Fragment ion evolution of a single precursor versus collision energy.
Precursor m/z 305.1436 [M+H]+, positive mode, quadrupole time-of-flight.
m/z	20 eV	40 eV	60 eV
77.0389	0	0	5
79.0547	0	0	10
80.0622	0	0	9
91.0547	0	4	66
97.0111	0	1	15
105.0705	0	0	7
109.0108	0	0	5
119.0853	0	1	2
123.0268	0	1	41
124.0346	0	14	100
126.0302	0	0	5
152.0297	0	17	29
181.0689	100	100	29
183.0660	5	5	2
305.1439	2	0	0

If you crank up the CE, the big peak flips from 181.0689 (C10H13OS+) to 124.0346 (C7H8S+).
Q: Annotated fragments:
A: 181.0689 C10H13OS+, 124.0346 C7H8S+, 123.0268 C7H7S+
Q: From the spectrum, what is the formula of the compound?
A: C15H20N4OS
Q: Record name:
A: 1-[1-(4-ethyl-5-propylthiophene-2-carbonyl)azetidin-3-yl]-1H-1,2,4-triazole
Q: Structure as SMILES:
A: CCCc1sc(C(=O)N2CC(n3cncn3)C2)cc1CC
